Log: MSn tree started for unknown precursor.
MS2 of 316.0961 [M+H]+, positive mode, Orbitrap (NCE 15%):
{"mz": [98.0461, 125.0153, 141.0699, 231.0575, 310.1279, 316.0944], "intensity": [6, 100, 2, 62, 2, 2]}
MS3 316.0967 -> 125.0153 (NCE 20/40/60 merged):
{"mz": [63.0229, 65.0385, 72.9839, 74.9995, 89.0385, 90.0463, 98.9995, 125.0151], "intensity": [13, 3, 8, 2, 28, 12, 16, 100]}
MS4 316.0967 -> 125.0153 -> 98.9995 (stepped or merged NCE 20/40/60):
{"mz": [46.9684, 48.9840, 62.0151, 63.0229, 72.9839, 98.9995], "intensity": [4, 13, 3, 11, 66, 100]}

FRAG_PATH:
C15H15ClN5O+ -(C8H9N5O)-> C7H6Cl+ -(C2H2)-> C5H4Cl+
Formula	C15H14ClN5O
Smiles	Clc1ccc(COc2ccc(CNc3nn[nH]n3)cc2)cc1
